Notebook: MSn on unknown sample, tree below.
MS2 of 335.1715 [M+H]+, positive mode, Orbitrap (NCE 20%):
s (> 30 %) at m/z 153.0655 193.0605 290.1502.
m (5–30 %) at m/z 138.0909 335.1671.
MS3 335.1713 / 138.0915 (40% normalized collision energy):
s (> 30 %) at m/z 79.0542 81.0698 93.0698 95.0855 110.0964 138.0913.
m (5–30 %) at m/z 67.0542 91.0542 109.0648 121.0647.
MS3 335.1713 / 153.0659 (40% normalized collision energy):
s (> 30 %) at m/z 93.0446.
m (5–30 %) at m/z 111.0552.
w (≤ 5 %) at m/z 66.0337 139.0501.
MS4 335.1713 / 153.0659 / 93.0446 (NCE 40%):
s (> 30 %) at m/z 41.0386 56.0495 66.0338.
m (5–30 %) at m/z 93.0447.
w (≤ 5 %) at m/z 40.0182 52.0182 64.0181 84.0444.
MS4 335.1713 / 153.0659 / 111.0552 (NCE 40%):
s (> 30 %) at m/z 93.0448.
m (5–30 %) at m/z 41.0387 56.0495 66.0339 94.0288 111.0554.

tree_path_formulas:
C16H23N4O4+, minus C8H11N3O3 gives C8H12NO+
C16H23N4O4+, minus C9H14N2O2 gives C7H9N2O2+, minus C2H4O2 gives C5H5N2+
C16H23N4O4+, minus C9H14N2O2 gives C7H9N2O2+, minus C2H2O gives C5H7N2O+
Formula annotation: C16H22N4O4. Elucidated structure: O=C(N)C1(NCC(=O)Nc2cccc(C(=O)OC)n2)CCCCC1. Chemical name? methyl 6-{2-[(1-carbamoylcyclohexyl)amino]acetamido}pyridine-2-carboxylate.
